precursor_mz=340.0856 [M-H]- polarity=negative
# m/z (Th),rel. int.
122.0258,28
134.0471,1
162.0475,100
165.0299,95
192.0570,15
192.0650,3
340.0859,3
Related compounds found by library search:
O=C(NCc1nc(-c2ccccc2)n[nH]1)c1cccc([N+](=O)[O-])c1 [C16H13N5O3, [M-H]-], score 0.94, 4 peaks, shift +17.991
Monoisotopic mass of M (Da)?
341.0924
Give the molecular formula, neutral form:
C16H12FN5O3
What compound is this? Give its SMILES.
O=C(NCc1nc(-c2ccc(F)cc2)n[nH]1)c1ccc([N+](=O)[O-])cc1
Instrument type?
Bruker timsTOF Pro 2
CE:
40 eV
CCS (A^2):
182.1
